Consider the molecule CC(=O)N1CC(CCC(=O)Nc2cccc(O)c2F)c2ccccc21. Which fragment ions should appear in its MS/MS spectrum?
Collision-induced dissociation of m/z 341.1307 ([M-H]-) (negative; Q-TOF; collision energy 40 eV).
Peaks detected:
	mz 78.035 relInt 58 assignment C5H4N-
	mz 116.050 relInt 90 assignment C8H6N-
	mz 126.036 relInt 1000 assignment C6H5FNO-
	mz 160.040 relInt 337 assignment C9H6NO2-
	mz 279.115 relInt 389
	mz 299.122 relInt 148 assignment C17H16FN2O2-
Ion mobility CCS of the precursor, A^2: 176.3
